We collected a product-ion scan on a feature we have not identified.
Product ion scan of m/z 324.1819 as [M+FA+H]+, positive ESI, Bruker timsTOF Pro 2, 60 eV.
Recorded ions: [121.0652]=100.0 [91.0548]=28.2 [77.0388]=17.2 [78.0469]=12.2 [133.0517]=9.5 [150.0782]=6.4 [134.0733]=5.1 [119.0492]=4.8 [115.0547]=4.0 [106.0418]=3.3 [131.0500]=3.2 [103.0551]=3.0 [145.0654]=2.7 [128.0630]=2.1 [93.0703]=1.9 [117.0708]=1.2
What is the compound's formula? C16H23NO3
Which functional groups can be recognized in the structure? carboxylic acid, methoxy, tertiary amine, benzene ring, pyrrolidine
2D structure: COc1ccc(C2CC(C)N(CCCC(=O)O)C2)cc1
What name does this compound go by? 4-[4-(4-methoxyphenyl)-2-methylpyrrolidin-1-yl]butanoic acid
